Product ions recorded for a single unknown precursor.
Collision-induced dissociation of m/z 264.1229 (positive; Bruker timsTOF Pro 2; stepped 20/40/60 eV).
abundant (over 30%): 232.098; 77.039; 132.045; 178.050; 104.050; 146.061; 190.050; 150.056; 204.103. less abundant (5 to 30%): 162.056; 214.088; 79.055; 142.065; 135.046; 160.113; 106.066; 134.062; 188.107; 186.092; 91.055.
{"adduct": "[M+H]+", "fragments": "232.098 C13H14NO3+; 178.050 C9H8NO3+; 132.045 C8H6NO+; 104.050 C7H6N+; 77.039 C6H5+", "formula": "C14H17NO4", "rdbe": "7", "groups": "carboxylic acid; amide; methoxy; benzene ring", "smiles": "COC(C(=O)Nc1ccc(C)c(C(=O)O)c1)C1CC1"}
